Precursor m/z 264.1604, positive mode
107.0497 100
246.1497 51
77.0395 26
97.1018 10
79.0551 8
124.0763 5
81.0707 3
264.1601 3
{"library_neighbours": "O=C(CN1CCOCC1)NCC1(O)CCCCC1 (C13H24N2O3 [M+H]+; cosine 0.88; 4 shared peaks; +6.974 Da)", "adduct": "[M+H]+", "formula": "C15H21NO3", "fragments": "246.1497 C15H20NO2+; 107.0497 C7H7O+; 97.1018 C7H13+; 79.0551 C6H7+; 77.0395 C6H5+", "neutral_losses": "H2O (water) to 246.1497", "diagnostic_ions": "77.0395 = phenyl", "smiles": "c1ccc(CNC(=O)CC2CCCCC2O)cc1O", "name": "2-[(1S,2R)-2-hydroxycyclohexyl]-N-[(3-hydroxyphenyl)methyl]acetamide", "instrument": "Bruker timsTOF Pro 2", "collision_energy": "20/40/60 eV combined", "ccs": "167.7"}
